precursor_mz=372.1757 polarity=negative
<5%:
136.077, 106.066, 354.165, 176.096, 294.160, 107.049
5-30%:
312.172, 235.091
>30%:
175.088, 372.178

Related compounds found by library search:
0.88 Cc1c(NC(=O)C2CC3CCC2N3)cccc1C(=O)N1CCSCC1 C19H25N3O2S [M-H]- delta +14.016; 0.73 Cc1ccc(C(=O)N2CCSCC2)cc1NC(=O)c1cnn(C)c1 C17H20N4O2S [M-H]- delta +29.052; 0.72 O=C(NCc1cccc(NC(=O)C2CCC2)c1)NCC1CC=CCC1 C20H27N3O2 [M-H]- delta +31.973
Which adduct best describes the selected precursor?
[M-H]-
Formula:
C20H27N3O2S
Fragment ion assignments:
312.172 C18H22N3O2-, 235.091 C12H15N2OS-, 175.088 C10H11N2O-, 136.077 C8H10NO-
Canonical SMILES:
Cc1c(NC(=O)C2CC23CCNCC3)cccc1C(=O)N1CCSCC1
Instrument:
Bruker timsTOF Pro 2
CE:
40 eV
CCS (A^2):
197.7
